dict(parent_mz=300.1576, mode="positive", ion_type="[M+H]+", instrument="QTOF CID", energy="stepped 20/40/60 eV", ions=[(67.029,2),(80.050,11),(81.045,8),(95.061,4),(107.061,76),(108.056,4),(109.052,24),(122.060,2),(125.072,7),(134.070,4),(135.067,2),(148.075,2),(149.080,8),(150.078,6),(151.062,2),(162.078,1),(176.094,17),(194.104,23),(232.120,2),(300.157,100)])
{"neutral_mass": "299.1495", "fragments": "194.104 C8H12N5O+, 176.094 C8H10N5+, 107.061 C6H7N2+, 81.045 C4H5N2+, 80.050 C5H6N+", "formula": "C14H17N7O", "rdbe": "10", "groups": "morpholine, pyrazole, pyrimidine", "smiles": "Cc1cc(N2CCOC(Cn3cccn3)C2)n2ncnc2n1"}
